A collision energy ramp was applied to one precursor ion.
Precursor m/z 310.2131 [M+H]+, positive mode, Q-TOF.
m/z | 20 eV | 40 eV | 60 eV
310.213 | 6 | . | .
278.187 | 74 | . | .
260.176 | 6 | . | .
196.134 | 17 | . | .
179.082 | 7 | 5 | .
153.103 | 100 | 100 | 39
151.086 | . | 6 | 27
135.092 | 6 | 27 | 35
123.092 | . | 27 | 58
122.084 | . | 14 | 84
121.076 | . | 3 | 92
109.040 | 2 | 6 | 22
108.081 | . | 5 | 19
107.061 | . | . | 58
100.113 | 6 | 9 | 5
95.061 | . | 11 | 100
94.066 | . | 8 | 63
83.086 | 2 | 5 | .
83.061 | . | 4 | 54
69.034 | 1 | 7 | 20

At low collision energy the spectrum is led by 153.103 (C8H13N2O+); at high energy, 95.061 (C5H7N2+) takes over.
Formula: C16H27N3O3. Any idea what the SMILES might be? COC(CC)(CC)CNC(=O)C1CCOC1c1ccnn1C. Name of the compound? (2R,3R)-N-(2-ethyl-2-methoxybutyl)-2-(1-methyl-1H-pyrazol-5-yl)oxolane-3-carboxamide.
